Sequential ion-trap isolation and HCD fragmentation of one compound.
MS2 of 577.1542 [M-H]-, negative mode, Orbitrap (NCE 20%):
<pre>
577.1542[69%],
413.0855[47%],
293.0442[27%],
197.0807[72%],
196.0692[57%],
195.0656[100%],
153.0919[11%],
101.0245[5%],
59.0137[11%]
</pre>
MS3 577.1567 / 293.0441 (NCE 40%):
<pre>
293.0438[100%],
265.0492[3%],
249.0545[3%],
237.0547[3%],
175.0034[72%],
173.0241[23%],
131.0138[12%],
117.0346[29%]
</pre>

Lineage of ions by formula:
C27H29O14-, minus C10H20O9 gives C17H9O5-
- Molecular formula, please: C27H30O14
- Structure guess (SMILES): CC1OC(OC2C(c3c(O)cc4oc(-c5ccc(O)cc5)cc(=O)c4c3O)OC(CO)C(O)C2O)C(O)C(O)C1O
- Name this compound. isovitexin 2''-O-rhamnoside
